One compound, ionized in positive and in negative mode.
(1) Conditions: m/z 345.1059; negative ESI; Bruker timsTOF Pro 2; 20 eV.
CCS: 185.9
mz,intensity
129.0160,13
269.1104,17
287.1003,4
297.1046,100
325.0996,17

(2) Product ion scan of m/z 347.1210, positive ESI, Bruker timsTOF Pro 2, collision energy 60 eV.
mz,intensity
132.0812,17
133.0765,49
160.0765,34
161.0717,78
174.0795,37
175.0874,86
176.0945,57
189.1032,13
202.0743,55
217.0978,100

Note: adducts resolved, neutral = 346.1132 from 345.1059 as [M-H]-, 346.1137 from 347.1210 as [M+H]+.
Which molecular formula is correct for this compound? C18H16F2N2O3. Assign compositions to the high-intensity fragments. from the [M-H]- precursor, 325.0996 C18H14FN2O3-, 297.1046 C17H14FN2O2-, 287.1003 C16H13F2N2O-, 129.0160 C6H3F2O-. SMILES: CN1C(=O)CCc2cc(NC(=O)COc3ccc(F)cc3F)ccc21.
